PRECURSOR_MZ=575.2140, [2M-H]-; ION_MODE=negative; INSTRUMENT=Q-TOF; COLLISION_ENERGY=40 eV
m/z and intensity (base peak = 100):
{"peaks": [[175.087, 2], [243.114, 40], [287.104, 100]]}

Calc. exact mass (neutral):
288.1110
Precursor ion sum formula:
C30H31N4O8-
Peak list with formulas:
287.104 C15H15N2O4-, 243.114 C14H15N2O2-
Fragment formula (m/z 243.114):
C14H15N2O2-
So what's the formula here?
C15H16N2O4
Compute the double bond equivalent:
9
Groups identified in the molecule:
carboxylic acid, amide, lactam, benzene ring
Please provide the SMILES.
O=C(O)C1CC1C(=O)Nc1cccc(N2CCCC2=O)c1
